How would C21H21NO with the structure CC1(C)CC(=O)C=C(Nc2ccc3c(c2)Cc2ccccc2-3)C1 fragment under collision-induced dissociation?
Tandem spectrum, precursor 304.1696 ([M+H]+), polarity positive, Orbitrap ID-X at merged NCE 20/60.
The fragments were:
304.1695 100.0 [C21H22NO+]
83.0487 21.2 [C5H7O+]
179.0851 12.5 [C14H11+]
246.1272 10.7 [C18H16N+]
206.0960 7.8 [C15H12N+]
248.1065 7.6 [C17H14NO+]
55.0539 7.5 [C4H7+]
165.0696 6.9 [C13H9+]
181.0882 5.1 [C13H11N+]
180.0803 4.8 [C13H10N+]
182.0962 4.7 [C13H12N+]
